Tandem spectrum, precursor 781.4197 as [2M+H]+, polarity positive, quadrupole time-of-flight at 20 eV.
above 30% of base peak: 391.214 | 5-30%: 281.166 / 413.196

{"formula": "C23H26N4O2", "fragments": "391.214 C23H27N4O2+, 281.166 C18H21N2O+", "rdbe": "13", "smiles": "c1c(C(C)C(=O)N2CCN(C)C(c3nc(C4CC4)no3)C2)ccc2ccccc12"}
